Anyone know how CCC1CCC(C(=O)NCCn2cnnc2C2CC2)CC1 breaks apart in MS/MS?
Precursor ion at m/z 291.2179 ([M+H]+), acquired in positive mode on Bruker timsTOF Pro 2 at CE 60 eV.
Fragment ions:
69.0705 | 22.0 (C5H9+)
72.0451 | 10.5 (C3H6NO+)
79.0547 | 2.4 (C6H7+)
83.0858 | 4.2 (C6H11+)
93.0701 | 5.1 (C7H9+)
98.0607 | 5.1 (C5H8NO+)
100.0761 | 20.3 (C5H10NO+)
111.1171 | 10.3 (C8H15+)
124.0758 | 5.6 (C7H10NO+)
182.1551 | 100.0 (C11H20NO+)
